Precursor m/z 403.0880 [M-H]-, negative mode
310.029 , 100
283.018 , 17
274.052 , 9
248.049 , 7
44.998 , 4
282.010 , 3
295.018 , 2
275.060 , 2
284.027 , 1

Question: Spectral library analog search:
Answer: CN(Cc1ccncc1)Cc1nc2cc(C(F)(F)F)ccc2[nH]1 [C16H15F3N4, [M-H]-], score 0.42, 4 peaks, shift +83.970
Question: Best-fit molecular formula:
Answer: C21H14ClFN6
Question: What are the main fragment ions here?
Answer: 310.029 C15H6ClFN5-; 283.018 C14H5ClFN4-; 274.052 C15H5FN5-
Question: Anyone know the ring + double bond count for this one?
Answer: 17
Question: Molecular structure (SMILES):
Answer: N#Cc1cnc2cnc(NCc3cccnc3)cc2c1Nc1ccc(F)c(Cl)c1
Question: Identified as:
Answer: Tpl2 Kinase Inhibitor
Question: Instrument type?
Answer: Orbitrap ID-X
Question: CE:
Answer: 60% (normalized)
